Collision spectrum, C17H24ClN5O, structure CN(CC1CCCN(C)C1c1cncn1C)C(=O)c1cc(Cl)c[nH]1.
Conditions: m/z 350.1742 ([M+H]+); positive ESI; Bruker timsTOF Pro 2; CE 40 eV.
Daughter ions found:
s [> 30 %]: 110.097 [C7H12N+]	192.150 [C11H18N3+]	95.061 [C5H7N2+] | m [5–30 %]: 135.092 [C8H11N2+]	180.150 [C10H18N3+]	83.061 [C4H7N2+]	161.107 [C10H13N2+]	149.108 [C9H13N2+] | w [≤ 5 %]: 94.066 [C6H8N+]	108.082 [C7H10N+]	96.082 [C6H10N+]	223.193 [C12H23N4+]	120.081 [C8H10N+]	123.093 [C7H11N2+]	127.991 [C5H3ClNO+]	133.076 [C8H9N2+]	109.076 [C6H9N2+]	134.097 [C9H12N+]
